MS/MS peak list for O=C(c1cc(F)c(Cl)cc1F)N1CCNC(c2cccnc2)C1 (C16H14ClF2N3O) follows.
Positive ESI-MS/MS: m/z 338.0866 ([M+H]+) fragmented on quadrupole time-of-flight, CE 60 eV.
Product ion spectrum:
-----
[77.039,0.03]
[78.034,0.05]
[80.050,0.84]
[83.060,0.04]
[84.068,0.05]
[93.058,0.05]
[94.065,0.04]
[96.984,0.04]
[106.065,0.20]
[119.060,0.10]
[133.076,0.04]
[145.076,0.03]
[146.982,0.51]
[174.976,1.00]
-----
Collision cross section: 174.8
